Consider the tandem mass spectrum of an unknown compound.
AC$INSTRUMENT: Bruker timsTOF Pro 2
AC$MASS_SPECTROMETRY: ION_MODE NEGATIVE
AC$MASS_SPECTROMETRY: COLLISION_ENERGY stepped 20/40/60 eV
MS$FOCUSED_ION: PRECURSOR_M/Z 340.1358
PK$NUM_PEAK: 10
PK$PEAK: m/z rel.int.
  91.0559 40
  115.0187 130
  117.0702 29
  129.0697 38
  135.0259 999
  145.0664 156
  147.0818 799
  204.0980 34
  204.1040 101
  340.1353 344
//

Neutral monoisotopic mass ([M-H]-): 340.1358 + 1.0073 = 341.1431 Da
Of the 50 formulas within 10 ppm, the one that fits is C20H20FNO3 (+1.0 ppm, RDBE 11).
MS2 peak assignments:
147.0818 C10H11O-, loss of C10H8FNO2
145.0664 C10H9O-, loss of C10H10FNO2
135.0259 C8H4FO-, loss of C12H15NO2
129.0697 C10H9-, loss of C10H10FNO3
115.0187 C8H3O-, loss of C12H16FNO2
Substructures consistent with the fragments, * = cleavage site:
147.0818 *C(CO)Cc1ccc(C)cc1
145.0664 *CC(CO)Cc1ccc(*)cc1
135.0259 *c1cc2cc(F)ccc2o1
115.0187 *c1ccc2oc(*)cc2c1
Final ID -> Cc1ccc(CC(CO)CNC(=O)c2cc3cc(F)ccc3o2)cc1 | C20H20FNO3
